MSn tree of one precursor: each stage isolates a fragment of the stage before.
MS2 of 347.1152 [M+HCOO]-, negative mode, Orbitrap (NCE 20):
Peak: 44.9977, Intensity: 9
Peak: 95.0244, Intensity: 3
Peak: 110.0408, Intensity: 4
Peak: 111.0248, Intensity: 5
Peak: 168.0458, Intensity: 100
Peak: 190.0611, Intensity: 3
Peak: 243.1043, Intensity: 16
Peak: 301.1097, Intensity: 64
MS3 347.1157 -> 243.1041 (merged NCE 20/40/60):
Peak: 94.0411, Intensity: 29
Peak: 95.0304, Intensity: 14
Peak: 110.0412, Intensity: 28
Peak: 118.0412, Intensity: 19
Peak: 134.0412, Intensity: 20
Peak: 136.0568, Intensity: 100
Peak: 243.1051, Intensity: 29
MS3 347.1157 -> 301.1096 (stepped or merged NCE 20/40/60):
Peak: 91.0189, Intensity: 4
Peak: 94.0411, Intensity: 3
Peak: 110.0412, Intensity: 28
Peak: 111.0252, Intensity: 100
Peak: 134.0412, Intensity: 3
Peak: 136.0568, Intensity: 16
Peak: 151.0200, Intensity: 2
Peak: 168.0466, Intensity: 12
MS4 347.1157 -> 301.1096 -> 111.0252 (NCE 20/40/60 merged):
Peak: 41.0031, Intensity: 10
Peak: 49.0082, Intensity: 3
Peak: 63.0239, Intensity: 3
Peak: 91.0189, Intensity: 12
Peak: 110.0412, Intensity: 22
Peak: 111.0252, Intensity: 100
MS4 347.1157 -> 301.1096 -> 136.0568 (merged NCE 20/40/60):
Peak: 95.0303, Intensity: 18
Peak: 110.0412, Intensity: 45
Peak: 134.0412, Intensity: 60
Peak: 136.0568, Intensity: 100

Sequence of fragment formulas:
C16H16FN4O4- -(CH2O2)-> C15H14FN4O2- -(C9H10N4O)-> C6H4FO-
C16H16FN4O4- -(CH2O2)-> C15H14FN4O2- -(C7H7N3O2)-> C8H7FN-
Formula	C15H15FN4O2
Smiles	O=C(COc1ccc(F)cc1)NC1CN(c2cnccn2)C1
Name	2-(4-fluorophenoxy)-N-[1-(pyrazin-2-yl)azetidin-3-yl]acetamide
